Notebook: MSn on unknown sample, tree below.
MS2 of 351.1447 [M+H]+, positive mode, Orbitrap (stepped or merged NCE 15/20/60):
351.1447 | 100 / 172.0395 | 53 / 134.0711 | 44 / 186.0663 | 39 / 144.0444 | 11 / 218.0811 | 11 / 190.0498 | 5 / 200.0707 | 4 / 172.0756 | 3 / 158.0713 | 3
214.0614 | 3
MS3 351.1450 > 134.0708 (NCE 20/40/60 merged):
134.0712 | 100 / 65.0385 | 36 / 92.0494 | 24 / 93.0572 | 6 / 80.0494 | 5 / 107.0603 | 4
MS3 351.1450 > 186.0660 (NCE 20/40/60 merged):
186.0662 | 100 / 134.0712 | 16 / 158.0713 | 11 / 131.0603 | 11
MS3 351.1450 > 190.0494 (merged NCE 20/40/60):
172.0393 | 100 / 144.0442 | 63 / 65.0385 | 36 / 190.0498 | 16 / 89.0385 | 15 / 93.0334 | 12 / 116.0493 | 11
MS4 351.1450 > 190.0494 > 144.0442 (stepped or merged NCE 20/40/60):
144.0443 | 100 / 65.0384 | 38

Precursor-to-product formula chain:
C19H19N4O3+ -(C12H11NO3)-> C7H8N3+
C19H19N4O3+ -(C9H11NO2)-> C10H8N3O+
C19H19N4O3+ -(C9H11N3)-> C10H8NO3+ -(CH2O2)-> C9H6NO+
Formula: C19H18N4O3
Smiles: CCOc1ccccc1NC(=O)C1CC(=O)n2c(nc3ccccc32)N1
